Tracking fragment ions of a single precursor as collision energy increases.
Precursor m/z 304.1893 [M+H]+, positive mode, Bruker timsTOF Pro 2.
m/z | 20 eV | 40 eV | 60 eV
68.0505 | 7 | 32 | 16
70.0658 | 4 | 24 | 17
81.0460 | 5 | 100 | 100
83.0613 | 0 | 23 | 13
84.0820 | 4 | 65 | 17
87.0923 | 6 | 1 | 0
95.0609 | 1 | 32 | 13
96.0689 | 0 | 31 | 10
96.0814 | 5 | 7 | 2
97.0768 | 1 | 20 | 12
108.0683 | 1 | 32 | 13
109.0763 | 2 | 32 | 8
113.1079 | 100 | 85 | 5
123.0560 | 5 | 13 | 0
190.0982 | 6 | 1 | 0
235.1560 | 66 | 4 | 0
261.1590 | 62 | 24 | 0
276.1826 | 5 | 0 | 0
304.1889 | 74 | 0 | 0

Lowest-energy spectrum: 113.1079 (C6H13N2+) on top. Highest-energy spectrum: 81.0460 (C4H5N2+) on top.
{"fragments": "235.1560 C12H19N4O+, 123.0560 C6H7N2O+, 113.1079 C6H13N2+, 109.0763 C6H9N2+, 108.0683 C6H8N2+, 97.0768 C5H9N2+, 96.0689 C5H8N2+, 95.0609 C5H7N2+", "formula": "C14H21N7O", "smiles": "CN(C)C1CN(C(=O)CCc2cn[nH]c2)CC1n1ccnn1", "name": "1-[(3R,4S)-3-(dimethylamino)-4-(1H-1,2,3-triazol-1-yl)pyrrolidin-1-yl]-3-(1H-pyrazol-4-yl)propan-1-one"}
